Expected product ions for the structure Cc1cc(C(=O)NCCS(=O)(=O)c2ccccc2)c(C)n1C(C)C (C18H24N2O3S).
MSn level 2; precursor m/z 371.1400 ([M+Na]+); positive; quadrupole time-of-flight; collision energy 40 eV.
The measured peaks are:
207.150;100 C12H19N2O+
165.103;24 C9H13N2O+
122.060;13 C7H8NO+
164.108;11 C10H14NO+
136.110;2
229.132;2 C12H18N2NaO+
